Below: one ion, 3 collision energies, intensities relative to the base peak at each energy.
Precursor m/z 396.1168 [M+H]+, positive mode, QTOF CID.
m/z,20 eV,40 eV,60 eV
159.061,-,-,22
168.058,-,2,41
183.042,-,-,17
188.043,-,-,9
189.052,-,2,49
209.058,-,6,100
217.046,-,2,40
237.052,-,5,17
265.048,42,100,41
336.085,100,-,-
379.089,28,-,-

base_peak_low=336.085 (C17H13F3NO3+); base_peak_high=209.058 (C12H8F3+)
Key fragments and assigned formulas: 379.089 C18H14F3N2O4+, 336.085 C17H13F3NO3+, 265.048 C14H8F3O2+, 237.052 C13H8F3O+, 217.046 C13H7F2O+, 209.058 C12H8F3+
What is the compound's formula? C18H16F3N3O4
Deduced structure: O(c1cccc(C(=O)NCCC(=O)NC(N)=O)c1)c1cccc(C(F)(F)F)c1
